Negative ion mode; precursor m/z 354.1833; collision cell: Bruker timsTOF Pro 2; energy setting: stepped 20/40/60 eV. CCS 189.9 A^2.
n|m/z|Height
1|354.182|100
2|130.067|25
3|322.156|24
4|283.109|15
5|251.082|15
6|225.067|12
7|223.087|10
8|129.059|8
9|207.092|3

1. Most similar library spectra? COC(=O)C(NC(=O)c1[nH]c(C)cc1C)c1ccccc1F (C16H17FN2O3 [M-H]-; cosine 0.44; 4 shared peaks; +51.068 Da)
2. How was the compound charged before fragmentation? [M-H]-
3. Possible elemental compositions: C17H32ClF2NS (-1.8 ppm), C20H25N3O3 (+2.8 ppm), C14H27F2N3O5 (-3.7 ppm), C18H22FN7 (-4.2 ppm), C16H29F3NO2P (+5.0 ppm); 43 CHNOPSFCl formulas within 10 ppm
4. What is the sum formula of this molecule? C20H25N3O3
5. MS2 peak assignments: 322.156 C19H20N3O2-; 283.109 C16H15N2O3-; 251.082 C15H11N2O2-; 225.067 C13H9N2O2-; 223.087 C14H11N2O-; 207.092 C14H11N2-; 130.067 C9H8N-; 129.059 C9H7N-
6. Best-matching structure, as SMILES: COC1CC(C(=O)N2CCCC2)N(C(=O)c2cc3ccc(C)cc3[nH]2)C1
